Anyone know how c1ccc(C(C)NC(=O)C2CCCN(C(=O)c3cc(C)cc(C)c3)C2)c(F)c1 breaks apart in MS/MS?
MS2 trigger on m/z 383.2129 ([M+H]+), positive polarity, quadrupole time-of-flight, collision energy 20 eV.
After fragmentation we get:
high: 244.1339 [C15H18NO2+] / 261.1603 [C15H21N2O2+] / 383.2140 [C23H28FN2O2+]
mid: 111.0920 [C6H11N2+] / 123.0609 [C8H8F+] / 133.0652 [C9H9O+]
low: 216.1389 / 233.1451 [C14H18FN2+] / 243.1491 [C15H19N2O+]
Ion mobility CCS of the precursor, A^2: 200.8
